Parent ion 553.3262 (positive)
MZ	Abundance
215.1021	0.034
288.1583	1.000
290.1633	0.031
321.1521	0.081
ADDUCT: [2M+Na]+
NEUTRAL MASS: 265.1678
FORMULA: C15H23NO3
RDBE: 5
INSTRUMENT: Bruker timsTOF Pro 2
COLLISION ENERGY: 40 eV
CCS: 233.2
